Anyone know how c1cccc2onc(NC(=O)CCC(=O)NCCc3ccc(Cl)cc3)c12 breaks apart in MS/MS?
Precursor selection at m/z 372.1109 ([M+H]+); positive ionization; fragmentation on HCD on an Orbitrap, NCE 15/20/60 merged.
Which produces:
103.054 390 C8H7+
135.055 43 C7H7N2O+
139.031 699 C8H8Cl+
147.044 23
156.057 22 C8H11ClN+
217.061 38 C11H9N2O3+
238.063 999 C12H13ClNO2+
372.111 46 C19H19ClN3O3+
